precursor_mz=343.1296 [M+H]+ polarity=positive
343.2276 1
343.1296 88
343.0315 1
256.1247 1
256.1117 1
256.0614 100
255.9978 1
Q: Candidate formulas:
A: C13H21F3N2O3S (-0.5 ppm), C10H20ClFN6O4 (+1.4 ppm), C11H16ClFN10 (-2.6 ppm), C13H19ClN6O3 (+4.7 ppm); 33 CHNOPSFCl formulas within 5 ppm
Q: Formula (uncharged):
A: C13H21F3N2O3S
Q: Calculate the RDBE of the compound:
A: 3
Q: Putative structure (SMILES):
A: CC(C)NC(=O)CN1CC2C(C(F)(F)F)(CCCS2(=O)=O)C1
Q: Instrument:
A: Orbitrap ID-X
Q: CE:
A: NCE 20
